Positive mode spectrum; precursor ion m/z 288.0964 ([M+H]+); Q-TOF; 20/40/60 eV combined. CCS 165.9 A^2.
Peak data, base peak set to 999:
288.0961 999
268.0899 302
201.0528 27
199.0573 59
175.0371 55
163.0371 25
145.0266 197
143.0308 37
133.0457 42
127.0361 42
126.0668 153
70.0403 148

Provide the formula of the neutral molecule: C12H12F3N3O2. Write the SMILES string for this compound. OC(COc1cccc(C(F)(F)F)c1)Cn1cnnc1.
